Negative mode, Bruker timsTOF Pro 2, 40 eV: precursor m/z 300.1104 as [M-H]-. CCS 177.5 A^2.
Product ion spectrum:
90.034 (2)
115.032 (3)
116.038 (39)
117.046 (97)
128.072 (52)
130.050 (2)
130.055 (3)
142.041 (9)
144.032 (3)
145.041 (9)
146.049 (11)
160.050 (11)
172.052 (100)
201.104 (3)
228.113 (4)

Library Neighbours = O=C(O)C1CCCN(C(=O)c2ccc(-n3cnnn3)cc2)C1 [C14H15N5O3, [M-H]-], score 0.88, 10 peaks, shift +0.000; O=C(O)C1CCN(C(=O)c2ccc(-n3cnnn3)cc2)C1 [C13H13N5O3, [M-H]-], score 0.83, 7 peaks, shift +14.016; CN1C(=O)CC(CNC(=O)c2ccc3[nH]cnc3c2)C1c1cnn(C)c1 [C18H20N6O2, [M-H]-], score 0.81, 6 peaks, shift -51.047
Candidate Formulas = C14H15N5O3 (+0.6 ppm), C10H20FNO8 (+1.3 ppm), C11H24FNO3S2 (-1.6 ppm), C11H16FN5O4 (-3.2 ppm), C11H22ClF2N3S (-4.7 ppm); 32 CHNOPSFCl formulas within 10 ppm
Formula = C14H15N5O3
Precursor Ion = C14H14N5O3-
Fragments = 128.072 C6H10NO2-
Rdbe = 10
Smiles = CC1(C(=O)O)CCN(C(=O)c2ccc(-n3cnnn3)cc2)C1
